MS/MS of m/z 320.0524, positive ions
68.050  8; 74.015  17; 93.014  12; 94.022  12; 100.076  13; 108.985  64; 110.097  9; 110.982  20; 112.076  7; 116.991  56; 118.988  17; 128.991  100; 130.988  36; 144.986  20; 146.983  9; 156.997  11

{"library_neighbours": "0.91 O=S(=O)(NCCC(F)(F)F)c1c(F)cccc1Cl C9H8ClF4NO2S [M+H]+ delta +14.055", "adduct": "[M+H]+", "formula": "C13H15ClFNO3S", "precursor_ion": "C13H16ClFNO3S+", "smiles": "C=CCOC1CCN(S(=O)(=O)c2c(F)cccc2Cl)C1", "instrument": "Bruker timsTOF Pro 2", "collision_energy": "60 eV", "ccs": "161.4"}
